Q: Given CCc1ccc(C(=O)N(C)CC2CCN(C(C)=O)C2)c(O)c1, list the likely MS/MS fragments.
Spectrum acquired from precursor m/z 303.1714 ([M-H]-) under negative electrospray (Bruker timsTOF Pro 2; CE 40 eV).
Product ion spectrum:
106.0430 [26] C7H6O-
119.0502 [2] C8H7O-
120.0579 [20] C8H8O-
121.0654 [89] C8H9O-
127.0871 [2] C6H11N2O-
144.0459 [2] C9H6NO-
148.0527 [9] C9H8O2-
149.0603 [18] C9H9O2-
159.0689 [7] C10H9NO-
175.0641 [3] C10H9NO2-
176.0707 [3] C10H10NO2-
177.0796 [5] C10H11NO2-
178.0872 [64] C10H12NO2-
218.1185 [3] C13H16NO2-
261.1618 [100] C15H21N2O2-
303.1719 [24] C17H23N2O3-
Ion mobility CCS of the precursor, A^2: 177.8
